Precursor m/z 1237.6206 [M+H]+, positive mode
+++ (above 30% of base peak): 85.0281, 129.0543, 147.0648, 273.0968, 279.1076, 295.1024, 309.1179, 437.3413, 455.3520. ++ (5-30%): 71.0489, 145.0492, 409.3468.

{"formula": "C59H96O27", "class": "Prenol lipids", "smiles": "CC1OC(OCC2OC(OCC3OC(OC(=O)C45CCC(C)(C)CC4C4=CCC6C7(C)CCC(OC8OCC(O)C(O)C8OC8OC(CO)C(O)C(O)C8O)C(C)(CO)C7CCC6(C)C4(C)CC5)C(O)C(O)C3O)C(O)C(O)C2O)C(O)C(O)C1O", "name": "Cauloside F", "main_family": "Ranunculaceae", "instrument": "Orbitrap ID-X, MSn scans merged into one pseudo-MS2", "collision_energy": "stepped or merged NCE 15/20/40/60"}
